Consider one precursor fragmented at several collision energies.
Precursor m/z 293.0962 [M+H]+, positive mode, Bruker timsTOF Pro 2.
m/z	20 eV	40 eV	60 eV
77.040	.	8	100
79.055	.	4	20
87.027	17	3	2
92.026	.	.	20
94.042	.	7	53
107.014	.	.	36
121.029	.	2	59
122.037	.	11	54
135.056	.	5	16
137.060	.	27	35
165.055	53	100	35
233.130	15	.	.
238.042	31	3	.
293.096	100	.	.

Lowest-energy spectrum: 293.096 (C14H17N2O3S+) on top. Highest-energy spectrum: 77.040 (C6H5+) on top.
Main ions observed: 238.042 C10H10N2O3S+, 137.060 C8H9O2+, 122.037 C7H6O2+, 121.029 C7H5O2+, 94.042 C6H6O+, 92.026 C6H4O+, 87.027 C4H7S+, 79.055 C6H7+. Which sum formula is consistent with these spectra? C14H16N2O3S. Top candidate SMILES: C=C(C)CSc1nnc(-c2ccc(OC)c(OC)c2)o1.
